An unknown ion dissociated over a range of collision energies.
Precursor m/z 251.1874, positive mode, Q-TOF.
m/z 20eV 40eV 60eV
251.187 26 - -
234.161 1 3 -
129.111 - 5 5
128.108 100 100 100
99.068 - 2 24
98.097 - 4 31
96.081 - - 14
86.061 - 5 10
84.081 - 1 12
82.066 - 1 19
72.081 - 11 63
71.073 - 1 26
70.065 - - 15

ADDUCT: [M+H]+
FRAGMENTS: 128.108 C7H14NO+; 98.097 C6H12N+; 96.081 C6H10N+; 84.081 C5H10N+; 82.066 C5H8N+; 72.081 C4H10N+; 71.073 C4H9N+; 70.065 C4H8N+
FORMULA: C13H22N4O
SMILES: CC1COCCN(Cc2nnc(C3CC3)n2C)C1
NAME: 4-[(5-cyclopropyl-4-methyl-4H-1,2,4-triazol-3-yl)methyl]-6-methyl-1,4-oxazepane
